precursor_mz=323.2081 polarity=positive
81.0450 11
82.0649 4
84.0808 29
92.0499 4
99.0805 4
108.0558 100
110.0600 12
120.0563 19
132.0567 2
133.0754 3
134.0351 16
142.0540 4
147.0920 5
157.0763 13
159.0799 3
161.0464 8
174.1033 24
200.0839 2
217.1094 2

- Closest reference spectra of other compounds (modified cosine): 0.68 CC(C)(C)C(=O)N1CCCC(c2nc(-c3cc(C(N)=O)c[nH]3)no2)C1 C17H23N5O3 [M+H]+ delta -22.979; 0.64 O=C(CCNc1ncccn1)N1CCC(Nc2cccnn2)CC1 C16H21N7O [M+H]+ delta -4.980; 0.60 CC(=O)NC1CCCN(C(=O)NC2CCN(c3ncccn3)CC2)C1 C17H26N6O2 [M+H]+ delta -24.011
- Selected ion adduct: [M+H]+
- Provide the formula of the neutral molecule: C16H26N4O3
- For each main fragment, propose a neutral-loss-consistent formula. 174.1033 C10H12N3+; 161.0464 C7H5N4O+; 147.0920 C9H11N2+; 134.0351 C6H4N3O+; 110.0600 C6H8NO+; 108.0558 C5H6N3+; 84.0808 C5H10N+; 81.0450 C4H5N2+
- Any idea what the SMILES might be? COCCC(C)(O)CNC(=O)Nc1cc(C#N)cn1C(C)(C)C
- Structure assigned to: 1-(1-tert-butyl-4-cyano-1H-pyrrol-2-yl)-3-(2-hydroxy-4-methoxy-2-methylbutyl)urea
- MS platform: Bruker timsTOF Pro 2
- CE: 40 eV
- Collision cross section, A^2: 184.4
